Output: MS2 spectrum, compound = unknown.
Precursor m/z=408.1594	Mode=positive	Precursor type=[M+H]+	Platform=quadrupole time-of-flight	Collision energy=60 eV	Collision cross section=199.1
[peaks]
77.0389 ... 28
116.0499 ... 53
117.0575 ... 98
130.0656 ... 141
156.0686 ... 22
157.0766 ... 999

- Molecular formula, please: C22H22ClN5O
- Substance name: {[5-(2-chlorophenyl)-1,3,4-oxadiazol-2-yl]methyl}[(1-phenyl-1H-pyrazol-3-yl)methyl]propylamine
- Which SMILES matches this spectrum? CCCN(Cc1ccn(-c2ccccc2)n1)Cc1nnc(-c2ccccc2Cl)o1
